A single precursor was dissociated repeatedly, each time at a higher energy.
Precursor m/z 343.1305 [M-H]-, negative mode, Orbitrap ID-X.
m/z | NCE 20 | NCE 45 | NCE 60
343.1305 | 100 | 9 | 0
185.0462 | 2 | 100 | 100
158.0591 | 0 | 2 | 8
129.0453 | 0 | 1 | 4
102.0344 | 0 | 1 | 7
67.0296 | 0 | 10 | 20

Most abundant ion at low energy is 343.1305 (C19H15N6O-); at high energy it is 185.0462 (C9H5N4O-).
Formula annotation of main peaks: 185.0462 C9H5N4O-; 67.0296 C3H3N2-
Deduce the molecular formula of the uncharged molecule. C19H16N6O
Enter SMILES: O=C(Nc1cc(-c2ccncc2)[nH]n1)c1ccc(Cn2cccn2)cc1
